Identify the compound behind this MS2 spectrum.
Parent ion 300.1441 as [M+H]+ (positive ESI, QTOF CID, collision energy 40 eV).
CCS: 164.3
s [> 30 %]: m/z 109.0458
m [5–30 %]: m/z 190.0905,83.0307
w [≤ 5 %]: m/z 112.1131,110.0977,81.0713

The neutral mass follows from [M+H]+ as 300.1441 - 1.0073 = 299.1368 Da.
Elemental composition C15H22FNO2S (+4.3 ppm, RDBE 5), picked from 23 formulas within 10 ppm.
Peak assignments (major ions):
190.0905 C8H16NO2S+, loss of C7H7F
110.0977 C7H12N+, loss of C8H11FO2S
109.0458 C7H6F+, loss of C8H17NO2S; fluorobenzyl
81.0713 C6H9+, loss of C9H14FNO2S
Likely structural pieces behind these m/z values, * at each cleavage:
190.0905 *N(C)C1CCCCC1S(C)(=O)=O
110.0977 *C1CCCCC1N(*)C
109.0458 *Cc1cccc(F)c1
81.0713 *C1CCCCC1*
Confirmed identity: N-[(3-fluorophenyl)methyl]-2-methanesulfonyl-N-methylcyclohexan-1-amine, C15H22FNO2S, CN(Cc1cccc(F)c1)C1CCCCC1S(C)(=O)=O
